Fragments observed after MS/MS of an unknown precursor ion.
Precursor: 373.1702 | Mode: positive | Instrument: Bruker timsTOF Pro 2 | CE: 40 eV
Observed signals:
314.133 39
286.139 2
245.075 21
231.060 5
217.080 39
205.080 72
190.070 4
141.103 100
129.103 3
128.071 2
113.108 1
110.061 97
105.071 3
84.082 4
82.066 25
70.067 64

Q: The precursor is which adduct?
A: [M+H]+
Q: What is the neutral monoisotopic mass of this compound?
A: 372.1620
Q: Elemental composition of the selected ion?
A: C19H25N4O2S+
Q: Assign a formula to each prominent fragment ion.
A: 217.080 C12H13N2S+, 205.080 C11H13N2S+, 141.103 C7H13N2O+, 110.061 C6H8NO+, 70.067 C4H8N+
Q: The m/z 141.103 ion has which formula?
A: C7H13N2O+
Q: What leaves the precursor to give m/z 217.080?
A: C7H12N2O2
Q: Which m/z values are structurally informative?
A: 70.067 = pyrrolinium (proline/pyrrolidine immonium)
Q: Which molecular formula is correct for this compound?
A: C19H24N4O2S
Q: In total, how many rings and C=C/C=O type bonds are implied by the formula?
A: 10
Q: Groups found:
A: amide, tertiary amine, benzene ring, pyrrolidine, thiazole
Q: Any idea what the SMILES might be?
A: CNC(=O)C1CCCN1CC(=O)Nc1ncc(Cc2cccc(C)c2)s1
Q: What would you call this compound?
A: N-methyl-1-[({5-[(3-methylphenyl)methyl]-1,3-thiazol-2-yl}carbamoyl)methyl]pyrrolidine-2-carboxamide
